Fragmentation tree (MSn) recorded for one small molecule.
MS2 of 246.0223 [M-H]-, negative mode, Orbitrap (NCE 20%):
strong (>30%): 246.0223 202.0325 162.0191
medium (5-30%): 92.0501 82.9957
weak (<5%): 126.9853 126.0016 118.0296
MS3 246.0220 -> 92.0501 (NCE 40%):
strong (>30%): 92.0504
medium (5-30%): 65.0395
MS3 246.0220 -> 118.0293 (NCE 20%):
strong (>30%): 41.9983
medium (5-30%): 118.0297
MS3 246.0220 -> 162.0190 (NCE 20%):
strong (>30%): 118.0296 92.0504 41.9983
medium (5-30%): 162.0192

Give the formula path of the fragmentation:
C12H8NO3S- -(C6H2O3S)-> C6H6N-
C12H8NO3S- -(C5H4O2S)-> C7H4NO-
C12H8NO3S- -(C4H4S)-> C8H4NO3-
FORMULA: C12H9NO3S
SMILES: O=C(O)c1cccc(NC(=O)c2cccs2)c1
